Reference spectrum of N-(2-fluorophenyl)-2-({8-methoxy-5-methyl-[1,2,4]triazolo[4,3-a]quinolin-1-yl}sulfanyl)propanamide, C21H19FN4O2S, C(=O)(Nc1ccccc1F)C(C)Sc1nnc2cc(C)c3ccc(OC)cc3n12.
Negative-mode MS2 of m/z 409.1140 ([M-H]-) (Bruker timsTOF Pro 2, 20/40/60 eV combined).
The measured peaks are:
(169.0646,8), (197.0592,45), (212.0829,100) (C12H10N3O-), (229.0310,7), (244.0550,91) (C12H10N3OS-), (321.1160,14), (389.1082,16) (C21H17N4O2S-), (409.1150,12) (C21H18FN4O2S-).
